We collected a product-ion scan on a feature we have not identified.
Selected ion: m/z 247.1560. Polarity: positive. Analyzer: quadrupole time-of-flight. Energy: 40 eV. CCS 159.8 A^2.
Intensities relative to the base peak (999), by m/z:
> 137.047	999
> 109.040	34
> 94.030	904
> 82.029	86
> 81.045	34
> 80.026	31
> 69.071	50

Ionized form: [M+H]+. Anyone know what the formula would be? C13H18N4O. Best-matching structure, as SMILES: C1CCCC(Cn2nnc(-c3ccco3)n2)CC1.
